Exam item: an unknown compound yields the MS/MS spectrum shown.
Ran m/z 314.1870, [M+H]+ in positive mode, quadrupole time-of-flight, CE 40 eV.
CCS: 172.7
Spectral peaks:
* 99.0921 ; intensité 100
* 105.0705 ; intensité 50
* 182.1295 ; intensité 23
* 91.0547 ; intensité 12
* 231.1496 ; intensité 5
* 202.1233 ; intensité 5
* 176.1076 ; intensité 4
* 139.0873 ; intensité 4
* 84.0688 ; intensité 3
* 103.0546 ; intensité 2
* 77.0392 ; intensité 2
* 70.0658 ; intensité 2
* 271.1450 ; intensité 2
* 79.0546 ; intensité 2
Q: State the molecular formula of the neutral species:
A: C18H23N3O2
Q: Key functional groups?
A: amide, tertiary amine, benzene ring, piperazine
Q: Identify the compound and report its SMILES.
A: Cc1cc(CN2CCN(C(=O)CCc3ccccc3)CC2)no1
Q: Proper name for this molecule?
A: 1-{4-[(5-methyl-1,2-oxazol-3-yl)methyl]piperazin-1-yl}-3-phenylpropan-1-one
